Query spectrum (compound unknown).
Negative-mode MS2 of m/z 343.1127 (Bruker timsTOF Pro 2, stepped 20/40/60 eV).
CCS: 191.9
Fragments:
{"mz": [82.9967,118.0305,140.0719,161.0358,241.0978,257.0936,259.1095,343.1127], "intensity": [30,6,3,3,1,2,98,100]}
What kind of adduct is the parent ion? [M-H]-. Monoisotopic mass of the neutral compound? 344.1195. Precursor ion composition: C18H19N2O3S-. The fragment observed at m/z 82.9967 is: C4H3S-. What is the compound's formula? C18H20N2O3S. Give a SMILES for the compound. O=C(NC1CCC(O)CC1)c1cccc(NC(=O)c2cccs2)c1.
